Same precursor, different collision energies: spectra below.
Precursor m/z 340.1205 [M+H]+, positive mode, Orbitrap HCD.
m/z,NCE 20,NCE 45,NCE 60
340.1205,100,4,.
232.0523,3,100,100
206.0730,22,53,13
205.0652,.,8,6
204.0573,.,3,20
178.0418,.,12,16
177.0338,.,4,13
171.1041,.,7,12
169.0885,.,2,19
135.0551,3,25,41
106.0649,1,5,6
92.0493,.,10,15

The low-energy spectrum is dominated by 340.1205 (C19H19ClN3O+), the high-energy spectrum by 232.0523 (C13H11ClNO+).
What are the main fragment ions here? 232.0523 C13H11ClNO+, 206.0730 C12H13ClN+, 204.0573 C12H11ClN+, 178.0418 C10H9ClN+, 177.0338 C13H5O+, 171.1041 C12H13N+, 169.0885 C12H11N+, 135.0551 C7H7N2O+
Formula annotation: C19H18ClN3O
What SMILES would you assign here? C(=O)(NCc1cccnc1)c1cc(-c2ccc(Cl)cc2)cn1CC
Compound: 4-(4-CHLOROPHENYL)-1-ETHYL-N-[(PYRIDIN-3-YL)METHYL]-1H-PYRROLE-2-CARBOXAMIDE
